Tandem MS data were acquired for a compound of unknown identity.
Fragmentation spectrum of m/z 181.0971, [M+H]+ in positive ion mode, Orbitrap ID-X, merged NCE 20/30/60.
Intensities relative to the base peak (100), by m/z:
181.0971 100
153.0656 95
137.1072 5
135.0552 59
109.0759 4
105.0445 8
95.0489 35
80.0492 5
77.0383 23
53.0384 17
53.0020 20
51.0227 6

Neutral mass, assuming [M+H]+: 181.0971 - 1.0073 = 180.0898 Da.
The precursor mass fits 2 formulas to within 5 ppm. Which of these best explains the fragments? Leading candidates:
C9H12N2O2 -0.3 ppm, 100%
C4H13ClN6 +4.5 ppm, 0%
C4H13ClN6 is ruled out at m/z 105.0445, a fragment that C9H12N2O2 explains as C6H5N2+.
With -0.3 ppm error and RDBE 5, C9H12N2O2 fits the fragments better than the alternatives.
Key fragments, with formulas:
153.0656 C7H9N2O2+, loss of ethylene (C2H4)
137.1072 C8H13N2+, loss of carbon dioxide (CO2)
135.0552 C7H7N2O+, loss of C2H6O
109.0759 C6H9N2+, loss of C3H4O2
105.0445 C6H5N2+, loss of C3H8O2
80.0492 C5H6N+, loss of C4H7NO2
Interpreted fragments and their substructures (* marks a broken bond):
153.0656 *n1nc(C2CC2)cc1C(=O)O
137.1072 *c1cc(C2CC2)nn1CC
135.0552 *C(=O)c1cc(C2CC2)nn1*
109.0759 *c1cc(C2CC2)nn1*
Spectrum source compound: CCn1nc(C2CC2)cc1C(=O)O, C9H12N2O2.
